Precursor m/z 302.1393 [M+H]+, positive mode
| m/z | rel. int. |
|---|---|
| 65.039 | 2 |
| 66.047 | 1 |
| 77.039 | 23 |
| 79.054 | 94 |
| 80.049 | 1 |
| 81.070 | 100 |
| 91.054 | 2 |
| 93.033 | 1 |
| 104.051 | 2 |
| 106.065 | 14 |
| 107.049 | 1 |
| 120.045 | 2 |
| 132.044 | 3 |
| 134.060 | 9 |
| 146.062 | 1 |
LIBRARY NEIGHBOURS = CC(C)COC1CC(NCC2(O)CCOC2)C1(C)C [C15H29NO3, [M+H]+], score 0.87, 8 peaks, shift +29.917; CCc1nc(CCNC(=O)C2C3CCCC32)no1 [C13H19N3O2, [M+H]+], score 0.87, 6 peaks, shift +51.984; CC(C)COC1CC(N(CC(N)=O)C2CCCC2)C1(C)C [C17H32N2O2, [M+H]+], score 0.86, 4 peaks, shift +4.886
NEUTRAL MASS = 301.1314
CANDIDATE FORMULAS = C8H21FN5O4P (+1.7 ppm), C17H19NO4 (+2.0 ppm), C8H24N5O3PS (-5.7 ppm), C10H24NO7P (+9.9 ppm); 32 CHNOPSFCl formulas within 10 ppm
FORMULA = C17H19NO4
FRAGMENTS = 81.070 C6H9+, 79.054 C6H7+, 77.039 C6H5+
GROUPS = ester, amide, methoxy, benzene ring
SMILES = COC(=O)C1CN(C(=O)C2CC=CCC2)c2ccccc2O1
NAME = methyl 4-(cyclohex-3-ene-1-carbonyl)-3,4-dihydro-2H-1,4-benzoxazine-2-carboxylate
INSTRUMENT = Bruker timsTOF Pro 2
COLLISION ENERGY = 60 eV
CCS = 163.4
